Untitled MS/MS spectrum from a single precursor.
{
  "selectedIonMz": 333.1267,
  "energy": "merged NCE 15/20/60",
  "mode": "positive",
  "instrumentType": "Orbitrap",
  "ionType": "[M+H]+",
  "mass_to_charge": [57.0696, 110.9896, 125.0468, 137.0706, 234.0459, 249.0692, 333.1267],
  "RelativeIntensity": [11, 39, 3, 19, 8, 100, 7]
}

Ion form [M+H]+; neutral M computed as 333.1267 - 1.0073 = 332.1194.
Elemental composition C17H20N2O3S (-0.1 ppm, RDBE 9), picked from 36 formulas within 5 ppm.
Major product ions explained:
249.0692 C12H13N2O2S+, loss of C5H8O
234.0459 C11H10N2O2S+, loss of C6H11O
137.0706 C7H9N2O+, loss of C10H12O2S
110.9896 C5H3OS+, loss of C12H18N2O2
57.0696 C4H9+, loss of C13H12N2O3S; butyl cation
Each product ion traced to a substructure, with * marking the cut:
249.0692 *Nc1ccc(NC(=O)c2cccs2)cc1OC
234.0459 *Nc1ccc(NC(=O)c2cccs2)cc1O*
137.0706 *Nc1ccc(N*)c(OC)c1
110.9896 *C(=O)c1cccs1
Everything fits N-[3-methoxy-4-(pentanoylamino)phenyl]thiophene-2-carboxamide, C17H20N2O3S, SMILES c1cc(NC(=O)CCCC)c(OC)cc1NC(=O)c1cccs1.
